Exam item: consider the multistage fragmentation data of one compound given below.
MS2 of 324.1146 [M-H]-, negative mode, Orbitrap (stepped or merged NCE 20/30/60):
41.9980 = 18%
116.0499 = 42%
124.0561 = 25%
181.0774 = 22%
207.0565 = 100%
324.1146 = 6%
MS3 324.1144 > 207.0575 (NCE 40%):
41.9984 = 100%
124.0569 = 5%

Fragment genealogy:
C18H15FN3O2- -(C8H7N)-> C10H8FN2O2-
Candidate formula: C18H16FN3O2
Title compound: N-(3-fluoro-4-methylphenyl)-2-[(1H-indol-3-yl)formamido]acetamide
What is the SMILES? Cc1ccc(NC(=O)CNC(=O)c2c[nH]c3ccccc23)cc1F
